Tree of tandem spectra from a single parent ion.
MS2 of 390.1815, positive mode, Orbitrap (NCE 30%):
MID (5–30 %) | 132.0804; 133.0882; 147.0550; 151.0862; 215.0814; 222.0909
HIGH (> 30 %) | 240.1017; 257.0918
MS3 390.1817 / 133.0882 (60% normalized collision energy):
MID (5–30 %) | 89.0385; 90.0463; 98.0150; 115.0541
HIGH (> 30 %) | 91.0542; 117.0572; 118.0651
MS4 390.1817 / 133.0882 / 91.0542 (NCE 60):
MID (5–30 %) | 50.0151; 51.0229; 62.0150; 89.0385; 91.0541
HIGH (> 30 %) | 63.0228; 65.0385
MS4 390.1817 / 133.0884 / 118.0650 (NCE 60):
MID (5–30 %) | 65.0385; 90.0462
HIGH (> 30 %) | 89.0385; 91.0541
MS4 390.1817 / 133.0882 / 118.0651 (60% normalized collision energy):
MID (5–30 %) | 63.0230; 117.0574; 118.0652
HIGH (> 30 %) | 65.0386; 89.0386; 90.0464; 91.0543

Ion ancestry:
C23H24N3O3+, minus C14H13N2O3 gives C9H11N+, minus C2H4N gives C7H7+
C23H24N3O3+, minus C14H13N2O3 gives C9H11N+, minus CH3 gives C8H8N+
C23H24N3O3+, minus C14H13N2O3 gives C9H11N+, minus CH3 gives C8H8N+
Adduct: [M+H]+
Formula: C23H23N3O3
Smiles: CC(=O)Nc1ccc(NC(=O)c2ccoc2CN2c3ccccc3CC2C)cc1
